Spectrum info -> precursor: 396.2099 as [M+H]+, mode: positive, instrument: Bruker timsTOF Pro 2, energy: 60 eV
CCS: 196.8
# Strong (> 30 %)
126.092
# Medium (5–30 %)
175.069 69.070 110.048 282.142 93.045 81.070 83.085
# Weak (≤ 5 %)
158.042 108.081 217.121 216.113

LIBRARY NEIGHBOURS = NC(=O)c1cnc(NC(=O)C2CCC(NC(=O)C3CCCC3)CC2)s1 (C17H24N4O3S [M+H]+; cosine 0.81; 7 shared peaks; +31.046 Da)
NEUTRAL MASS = 395.2020
FORMULA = C20H27F2N3O3
FRAGMENTS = 282.142 C14H18F2N3O+, 175.069 C7H9F2N2O+, 126.092 C7H12NO+, 110.048 C5H6N2O+, 93.045 C5H5N2+, 83.085 C6H11+, 81.070 C6H9+, 69.070 C5H9+
GROUPS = amide; pyridine
NAME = 4-cyclopentaneamido-N-[6-(2,2-difluoroethoxy)pyridin-2-yl]cyclohexane-1-carboxamide
SMILES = O=C(Nc1cccc(OCC(F)F)n1)C1CCC(NC(=O)C2CCCC2)CC1
